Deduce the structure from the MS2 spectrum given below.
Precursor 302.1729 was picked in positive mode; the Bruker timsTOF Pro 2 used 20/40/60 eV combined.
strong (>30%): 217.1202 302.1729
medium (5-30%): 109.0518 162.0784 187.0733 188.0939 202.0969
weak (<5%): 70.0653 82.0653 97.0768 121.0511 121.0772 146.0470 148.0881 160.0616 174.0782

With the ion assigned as [M+H]+, the free molecule has mass 302.1729 - 1.0073 = 301.1656.
formula_candidates=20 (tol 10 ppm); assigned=C14H19N7O; error=+1.7 ppm; rdbe=9
Peak-by-peak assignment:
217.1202 C10H13N6+, loss of C4H7NO
188.0939 C9H10N5+, loss of C5H10N2O
187.0733 C8H7N6+, loss of C6H13NO
174.0782 C8H8N5+, loss of C6H12N2O
162.0784 C7H8N5+, loss of C7H12N2O
148.0881 C8H10N3+, loss of C6H10N4O
121.0511 C5H5N4+, loss of C9H15N3O
97.0768 C5H9N2+, loss of C9H11N5O
82.0653 C5H8N+, loss of C9H12N6O
Q: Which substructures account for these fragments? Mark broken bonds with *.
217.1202 *CN1CCN(c2cncc3ncnn23)CC1
188.0939 *CCN(CC*)c1cncc2ncnn12
121.0511 *c1cncc2ncnn12
97.0768 *CN1CCN(*)CC1
Identified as O=C(CN1CCN(c2cncc3ncnn23)CC1)NC1CC1 (molecular formula C14H19N7O).
